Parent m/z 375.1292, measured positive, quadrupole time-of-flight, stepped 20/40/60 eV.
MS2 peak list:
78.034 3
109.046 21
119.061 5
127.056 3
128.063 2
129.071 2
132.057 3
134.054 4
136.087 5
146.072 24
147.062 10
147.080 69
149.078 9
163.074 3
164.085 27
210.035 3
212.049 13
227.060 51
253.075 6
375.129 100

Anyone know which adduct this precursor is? [M+H]+
Anyone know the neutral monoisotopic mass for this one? 374.1213
What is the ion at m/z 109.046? C7H6F+
What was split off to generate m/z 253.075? C8H7F
Anyone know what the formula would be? C18H19FN4O2S
Groups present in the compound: sulfonamide, benzene ring, pyridine, pyrazole, aryl fluoride
Report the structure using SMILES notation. Cc1nn(C)c2ncc(S(=O)(=O)NC3CC(c4cccc(F)c4)C3)cc12
